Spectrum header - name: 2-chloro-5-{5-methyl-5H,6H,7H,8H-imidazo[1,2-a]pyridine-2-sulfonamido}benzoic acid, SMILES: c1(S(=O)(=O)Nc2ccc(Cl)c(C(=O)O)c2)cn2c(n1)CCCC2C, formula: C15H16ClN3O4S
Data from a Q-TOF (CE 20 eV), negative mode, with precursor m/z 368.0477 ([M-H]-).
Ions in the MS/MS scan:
324.0585 999
368.0487 297
282.0112 236
288.0822 168
197.0390 51
260.0950 32
